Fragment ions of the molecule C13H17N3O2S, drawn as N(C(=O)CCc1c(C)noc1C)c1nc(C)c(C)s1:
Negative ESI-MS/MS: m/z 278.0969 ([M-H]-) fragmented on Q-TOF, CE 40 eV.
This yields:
+++, over 30%: 127.034 [C5H7N2S-]; 192.079; 126.025 [C5H6N2S-]; 83.051; 108.046 [C6H6NO-]. ++, 5 to 30%: 112.010 [C4H4N2S-]; 97.066; 124.076 [C7H10NO-].
